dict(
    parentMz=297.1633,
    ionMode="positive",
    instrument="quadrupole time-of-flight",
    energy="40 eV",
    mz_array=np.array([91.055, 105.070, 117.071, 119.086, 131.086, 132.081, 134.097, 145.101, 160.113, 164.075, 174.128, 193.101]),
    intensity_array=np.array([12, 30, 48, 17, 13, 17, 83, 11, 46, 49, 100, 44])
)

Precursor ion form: [M+H]+. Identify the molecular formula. C15H24N2O2S. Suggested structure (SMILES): CCCS(=O)(=O)NCC(C)N1CCc2ccccc2C1. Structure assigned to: N-[2-(1,2,3,4-tetrahydroisoquinolin-2-yl)propyl]propane-1-sulfonamide.
